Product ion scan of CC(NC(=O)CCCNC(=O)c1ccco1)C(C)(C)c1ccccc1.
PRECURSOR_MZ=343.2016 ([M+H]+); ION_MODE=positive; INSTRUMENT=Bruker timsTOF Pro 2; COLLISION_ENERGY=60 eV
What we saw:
mz,intensity,formula
77.039,3,C6H5+
79.055,4,C6H7+
86.060,7,C4H8NO+
91.055,43,
95.013,100,C5H3O2+
103.055,4,C8H7+
105.070,30,C8H9+
